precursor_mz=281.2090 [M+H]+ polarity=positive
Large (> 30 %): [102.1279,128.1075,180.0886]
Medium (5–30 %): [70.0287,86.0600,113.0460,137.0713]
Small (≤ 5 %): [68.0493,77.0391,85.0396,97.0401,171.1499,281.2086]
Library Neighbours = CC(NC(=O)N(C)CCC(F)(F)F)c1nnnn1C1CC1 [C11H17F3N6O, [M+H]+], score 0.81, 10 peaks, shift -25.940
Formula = C13H24N6O
Rdbe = 5
Smiles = CCCN(CCC)C(=O)NC(C)c1nnnn1C1CC1
Instrument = Bruker timsTOF Pro 2
Collision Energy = stepped 20/40/60 eV
Ccs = 168.3
